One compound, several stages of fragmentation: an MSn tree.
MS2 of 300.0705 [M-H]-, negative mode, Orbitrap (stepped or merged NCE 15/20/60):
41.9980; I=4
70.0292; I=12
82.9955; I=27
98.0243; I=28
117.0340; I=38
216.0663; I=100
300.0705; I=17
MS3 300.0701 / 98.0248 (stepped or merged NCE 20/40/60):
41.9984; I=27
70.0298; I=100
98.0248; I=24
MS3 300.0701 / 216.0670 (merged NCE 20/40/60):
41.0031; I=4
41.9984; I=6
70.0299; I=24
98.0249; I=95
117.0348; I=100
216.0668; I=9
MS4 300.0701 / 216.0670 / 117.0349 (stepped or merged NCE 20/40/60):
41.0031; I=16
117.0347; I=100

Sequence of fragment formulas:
C16H14NO3S-, minus C12H10OS gives C4H4NO2-
C16H14NO3S-, minus C4H4S gives C12H10NO3-, minus C4H5NO2 gives C8H5O-
Which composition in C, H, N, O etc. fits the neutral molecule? C16H15NO3S. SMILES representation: CC(O)(CNC(=O)c1cc2ccccc2o1)c1cccs1.
